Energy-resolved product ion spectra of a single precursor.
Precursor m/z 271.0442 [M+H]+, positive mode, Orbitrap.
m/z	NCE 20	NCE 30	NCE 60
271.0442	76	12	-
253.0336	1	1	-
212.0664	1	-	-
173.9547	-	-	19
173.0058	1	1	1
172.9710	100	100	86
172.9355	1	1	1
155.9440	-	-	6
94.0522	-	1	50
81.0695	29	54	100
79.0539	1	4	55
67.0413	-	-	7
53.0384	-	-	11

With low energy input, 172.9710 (C5H6BrN2+) is the prominent product ion; with high energy input, 81.0695 (C6H9+) is.
Formula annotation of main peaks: 172.9710 C5H6BrN2+; 94.0522 C5H6N2+; 81.0695 C6H9+; 79.0539 C6H7+; 53.0384 C4H5+. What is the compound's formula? C11H15BrN2O. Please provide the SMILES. OC1CCC(Nc2ccc(Br)cn2)CC1. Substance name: (1r,4r)-4-((5-bromopyridin-2-yl)amino)cyclohexanol.
